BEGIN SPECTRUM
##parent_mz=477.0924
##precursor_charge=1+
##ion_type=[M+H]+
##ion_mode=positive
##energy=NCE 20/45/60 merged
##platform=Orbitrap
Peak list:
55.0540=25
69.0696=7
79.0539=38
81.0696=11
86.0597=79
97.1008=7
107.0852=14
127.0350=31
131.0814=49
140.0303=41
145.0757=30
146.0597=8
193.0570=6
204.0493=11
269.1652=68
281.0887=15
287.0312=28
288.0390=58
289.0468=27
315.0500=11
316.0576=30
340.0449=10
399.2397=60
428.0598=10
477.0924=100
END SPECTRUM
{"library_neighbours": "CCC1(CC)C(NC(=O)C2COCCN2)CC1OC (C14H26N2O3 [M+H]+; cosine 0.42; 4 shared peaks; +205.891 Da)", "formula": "C25H15ClF2N4O2", "smiles": "c1nc(Nc2ccc(C(=O)O)cc2)nc2c1CN=C(c1c(F)cccc1F)c1cc(Cl)ccc1-2"}
